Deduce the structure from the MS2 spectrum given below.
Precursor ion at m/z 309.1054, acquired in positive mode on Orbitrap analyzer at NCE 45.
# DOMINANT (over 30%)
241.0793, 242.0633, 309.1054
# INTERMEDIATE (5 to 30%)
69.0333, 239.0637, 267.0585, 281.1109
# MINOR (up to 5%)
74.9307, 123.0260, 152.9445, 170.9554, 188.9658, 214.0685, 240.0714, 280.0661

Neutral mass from [M+H]+: 309.1054 - 1.0073 = 308.0981 Da.
Accurate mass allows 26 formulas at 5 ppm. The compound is C18H16N2OS (-0.7 ppm, 12 rings plus double bonds).
The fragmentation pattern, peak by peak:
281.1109 C17H17N2S+, loss of carbon monoxide (CO)
267.0585 C15H11N2OS+, loss of C3H6
241.0793 C14H13N2S+, loss of C4H4O
239.0637 C14H11N2S+, loss of C4H6O
69.0333 C4H5O+, loss of C14H12N2S
Portions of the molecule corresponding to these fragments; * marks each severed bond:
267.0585 *C(=O)Nc1ccc(-c2nc3cc(C)ccc3s2)cc1
241.0793 *Nc1ccc(-c2nc3cc(C)ccc3s2)cc1
239.0637 *Nc1ccc(-c2nc3cc(C)ccc3s2)cc1
69.0333 *C(=O)C1CC1
These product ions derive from Cc1ccc2sc(-c3ccc(NC(=O)C4CC4)cc3)nc2c1, molecular formula C18H16N2OS.
